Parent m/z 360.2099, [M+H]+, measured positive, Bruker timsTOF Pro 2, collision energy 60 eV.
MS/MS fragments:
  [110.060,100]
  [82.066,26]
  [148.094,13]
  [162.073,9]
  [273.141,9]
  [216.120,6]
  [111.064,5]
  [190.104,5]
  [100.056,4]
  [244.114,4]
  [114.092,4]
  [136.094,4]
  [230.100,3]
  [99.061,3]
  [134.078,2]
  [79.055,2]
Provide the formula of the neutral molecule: C17H27F2N3O3. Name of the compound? 4-[4-(difluoromethyl)piperidine-1-carbonyl]-1-[2-(morpholin-4-yl)ethyl]pyrrolidin-2-one. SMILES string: O=C1CC(C(=O)N2CCC(C(F)F)CC2)CN1CCN1CCOCC1.
